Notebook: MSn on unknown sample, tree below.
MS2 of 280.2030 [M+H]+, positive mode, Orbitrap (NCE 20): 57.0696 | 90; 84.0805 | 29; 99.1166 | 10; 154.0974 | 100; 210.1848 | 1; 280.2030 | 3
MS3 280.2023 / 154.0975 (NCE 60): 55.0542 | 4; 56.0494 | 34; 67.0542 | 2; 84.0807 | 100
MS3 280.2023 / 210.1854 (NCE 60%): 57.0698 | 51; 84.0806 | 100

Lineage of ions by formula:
C15H26N3O2+, minus C8H14O gives C7H12N3O+
C15H26N3O2+, minus C2H2N2O gives C13H24NO+
Formula	C15H25N3O2
Smiles	CCCC(C(=O)N1CCCCC1c1ncon1)C(C)C
